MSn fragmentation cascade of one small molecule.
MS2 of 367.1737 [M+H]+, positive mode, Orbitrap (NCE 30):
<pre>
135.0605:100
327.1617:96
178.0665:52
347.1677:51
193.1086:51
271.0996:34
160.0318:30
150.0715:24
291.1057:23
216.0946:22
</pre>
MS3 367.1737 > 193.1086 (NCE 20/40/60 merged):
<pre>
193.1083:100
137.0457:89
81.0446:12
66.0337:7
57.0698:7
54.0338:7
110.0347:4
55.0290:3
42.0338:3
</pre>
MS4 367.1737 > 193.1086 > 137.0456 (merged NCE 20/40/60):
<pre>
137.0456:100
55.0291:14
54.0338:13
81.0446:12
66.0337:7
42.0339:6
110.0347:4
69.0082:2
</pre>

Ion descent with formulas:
C18H22F3N4O+ -(C9H9F3)-> C9H13N4O+ -(C4H8)-> C5H5N4O+
Question: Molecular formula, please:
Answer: C18H21F3N4O
Question: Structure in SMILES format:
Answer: CC(C)Cn1ncc(NC(=O)N2CCc3cc(F)ccc3C2)c1C(F)F
